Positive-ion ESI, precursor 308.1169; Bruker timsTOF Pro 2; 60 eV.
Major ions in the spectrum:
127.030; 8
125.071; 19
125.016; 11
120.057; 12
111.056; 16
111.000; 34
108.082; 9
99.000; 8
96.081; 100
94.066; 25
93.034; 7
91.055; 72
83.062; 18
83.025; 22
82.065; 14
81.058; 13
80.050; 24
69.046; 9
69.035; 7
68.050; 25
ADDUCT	[M+H]+
FRAGMENTS	111.000 C6H4Cl+; 96.081 C6H10N+; 91.055 C7H7+
FORMULA	C15H18ClN3O2
GROUPS	tertiary amine; benzene ring; pyrrolidine; aryl chloride
SMILES	Cc1noc(C2CCN(CCOc3ccccc3Cl)C2)n1
